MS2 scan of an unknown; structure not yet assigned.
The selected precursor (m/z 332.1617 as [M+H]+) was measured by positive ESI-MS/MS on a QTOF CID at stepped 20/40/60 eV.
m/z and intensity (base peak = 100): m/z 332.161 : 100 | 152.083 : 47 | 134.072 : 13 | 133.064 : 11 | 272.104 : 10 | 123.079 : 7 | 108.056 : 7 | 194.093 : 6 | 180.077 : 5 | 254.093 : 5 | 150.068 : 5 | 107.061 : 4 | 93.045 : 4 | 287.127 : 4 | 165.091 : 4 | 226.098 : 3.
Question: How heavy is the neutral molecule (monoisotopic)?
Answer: 331.1532
Question: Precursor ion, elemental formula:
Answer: C17H22N3O4+
Question: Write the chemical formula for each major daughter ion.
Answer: 152.083 C7H10N3O+, 134.072 C7H8N3+, 133.064 C9H9O+
Question: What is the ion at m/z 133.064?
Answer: C9H9O+
Question: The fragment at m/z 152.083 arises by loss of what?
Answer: C10H12O3
Question: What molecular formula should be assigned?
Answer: C17H21N3O4
Question: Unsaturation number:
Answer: 9
Question: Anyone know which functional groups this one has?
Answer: alcohol, methoxy, aniline nitrogen, benzene ring, morpholine, pyrimidine
Question: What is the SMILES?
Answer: O(C)c1cc(C2CN(c3nccc(CO)n3)CCO2)ccc1OC
Question: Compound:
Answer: {2-[2-(3,4-dimethoxyphenyl)morpholin-4-yl]pyrimidin-4-yl}methanol
